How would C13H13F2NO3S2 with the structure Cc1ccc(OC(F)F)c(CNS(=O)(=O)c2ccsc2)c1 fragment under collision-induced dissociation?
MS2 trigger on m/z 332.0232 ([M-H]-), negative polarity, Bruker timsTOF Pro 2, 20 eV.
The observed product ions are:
Peak m/z  relative abundance  Ion
107.991  4
146.958  25  C4H3O2S2-
161.969  68  C4H4NO2S2-
248.020  38  C9H8F2NO3S-
282.026  38  C12H12NO3S2-
332.023  100  C13H12F2NO3S2-
Ion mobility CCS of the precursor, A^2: 165.5
